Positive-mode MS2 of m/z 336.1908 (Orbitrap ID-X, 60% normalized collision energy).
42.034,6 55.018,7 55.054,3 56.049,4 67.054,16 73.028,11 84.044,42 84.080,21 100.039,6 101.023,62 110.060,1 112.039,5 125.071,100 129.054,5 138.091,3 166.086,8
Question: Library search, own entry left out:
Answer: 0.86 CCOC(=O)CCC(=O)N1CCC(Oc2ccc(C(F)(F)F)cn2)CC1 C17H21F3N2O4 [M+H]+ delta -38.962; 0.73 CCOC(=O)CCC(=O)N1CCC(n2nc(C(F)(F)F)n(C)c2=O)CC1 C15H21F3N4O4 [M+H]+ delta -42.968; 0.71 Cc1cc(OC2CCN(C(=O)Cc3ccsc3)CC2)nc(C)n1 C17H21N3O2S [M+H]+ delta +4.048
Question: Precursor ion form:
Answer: [M+H]+
Question: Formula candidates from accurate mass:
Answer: C12H26ClN7O2 (-0.4 ppm), C17H25N3O4 (-2.9 ppm), C15H24F3N3O2 (+4.4 ppm); 13 CHNOPSFCl formulas within 5 ppm
Question: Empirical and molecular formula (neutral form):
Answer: C17H25N3O4
Question: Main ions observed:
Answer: 125.071 C6H9N2O+; 101.023 C4H5O3+; 84.044 C4H6NO+
Question: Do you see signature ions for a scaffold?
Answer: 84.080 = tetrahydropyridinium (piperidine type)
Question: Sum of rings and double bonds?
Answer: 7
Question: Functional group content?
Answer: ester; amide; piperidine; pyrimidine
Question: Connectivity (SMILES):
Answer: c1(C)nc(C)cc(OC2CCN(C(=O)CCC(=O)OCC)CC2)n1
